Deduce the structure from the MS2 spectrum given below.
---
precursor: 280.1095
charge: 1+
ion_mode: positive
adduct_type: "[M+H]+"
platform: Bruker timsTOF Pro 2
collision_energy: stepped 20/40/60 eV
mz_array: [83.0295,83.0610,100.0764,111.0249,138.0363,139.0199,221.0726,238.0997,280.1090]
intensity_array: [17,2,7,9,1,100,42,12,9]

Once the [M+H]+ adduct is accounted for, M = 280.1095 - 1.0073 = 279.1022 Da.
formula_candidates=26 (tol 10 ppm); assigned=C13H14FN3O3; error=+1.1 ppm; rdbe=8
Subformula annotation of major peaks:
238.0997 C11H13FN3O2+, loss of ketene (C2H2O)
221.0726 C11H10FN2O2+, loss of C2H5NO
111.0249 C6H4FO+, loss of C7H11N3O2
100.0764 C5H10NO+, loss of C8H5FN2O2
83.0295 C5H4F+, loss of C8H11N3O3
Result: N-{2-[5-(2-fluoro-4-hydroxyphenyl)-1,2,4-oxadiazol-3-yl]propan-2-yl}acetamide | C13H14FN3O3 | C(C)(=O)NC(C)(C)c1noc(-c2ccc(O)cc2F)n1
